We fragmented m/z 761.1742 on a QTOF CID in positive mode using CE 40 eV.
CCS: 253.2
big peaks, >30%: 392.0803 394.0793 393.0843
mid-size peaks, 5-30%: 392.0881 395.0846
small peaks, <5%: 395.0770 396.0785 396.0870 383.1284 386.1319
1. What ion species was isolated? [2M+Na]+
2. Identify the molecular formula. C16H20ClN3O3S
